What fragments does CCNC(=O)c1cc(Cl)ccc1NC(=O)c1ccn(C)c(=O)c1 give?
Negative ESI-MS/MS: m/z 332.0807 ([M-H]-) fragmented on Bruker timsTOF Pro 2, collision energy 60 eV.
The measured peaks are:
80.0507	100
108.0456	58
270.0089	21
116.0145	16
151.9910	9
194.9961	6
256.0276	4
231.0340	4
179.0619	4
204.0223	3
179.0092	3
191.0370	3
Collision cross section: 177.8
